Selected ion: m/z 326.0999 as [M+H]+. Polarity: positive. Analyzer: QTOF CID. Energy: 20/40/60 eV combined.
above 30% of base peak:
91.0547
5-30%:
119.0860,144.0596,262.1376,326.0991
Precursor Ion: C14H20N3O2S2+
Diagnostic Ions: 91.0547 = benzyl/tropylium
Formula: C14H19N3O2S2
Smiles: s1c(NS(=O)(=O)CC(C)c2ccccc2)nnc1C(C)C
Name: 2-phenyl-N-[5-(propan-2-yl)-1,3,4-thiadiazol-2-yl]propane-1-sulfonamide
